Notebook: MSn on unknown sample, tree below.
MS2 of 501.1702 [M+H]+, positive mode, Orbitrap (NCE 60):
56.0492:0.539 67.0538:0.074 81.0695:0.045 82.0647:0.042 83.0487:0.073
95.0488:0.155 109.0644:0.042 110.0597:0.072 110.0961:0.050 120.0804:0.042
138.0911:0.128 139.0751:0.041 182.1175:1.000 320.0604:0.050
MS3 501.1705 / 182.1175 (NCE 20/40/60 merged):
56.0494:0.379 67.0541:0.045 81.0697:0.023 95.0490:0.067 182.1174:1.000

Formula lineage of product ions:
C25H27ClFN4O4+, minus C15H11ClFN3O2 gives C10H16NO2+
Question: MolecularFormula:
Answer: C25H26ClFN4O4
Question: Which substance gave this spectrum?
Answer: Simotinib
Question: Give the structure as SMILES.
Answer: COc1cc2ncnc(Nc3ccc(F)c(Cl)c3)c2cc1OCCN1CC2(CC2)C2(C1)OCCO2
